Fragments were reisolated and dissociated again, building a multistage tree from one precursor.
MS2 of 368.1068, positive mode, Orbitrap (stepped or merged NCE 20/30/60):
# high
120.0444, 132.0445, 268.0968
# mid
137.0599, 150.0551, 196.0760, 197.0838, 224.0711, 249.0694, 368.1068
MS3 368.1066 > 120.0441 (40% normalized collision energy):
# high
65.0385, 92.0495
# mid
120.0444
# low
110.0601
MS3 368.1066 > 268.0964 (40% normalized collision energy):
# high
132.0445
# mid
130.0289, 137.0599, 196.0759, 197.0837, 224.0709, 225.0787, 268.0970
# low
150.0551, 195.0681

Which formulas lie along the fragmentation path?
C19H18N3O3S+ -(C12H12N2O2S)-> C7H6NO+
C19H18N3O3S+ -(C3H4N2S)-> C16H14NO3+
1. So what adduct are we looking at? [M+H]+
2. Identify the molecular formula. C19H17N3O3S
3. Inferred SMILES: COc1cccc(C=Nc2ccccc2C(=O)Nc2nccs2)c1OC
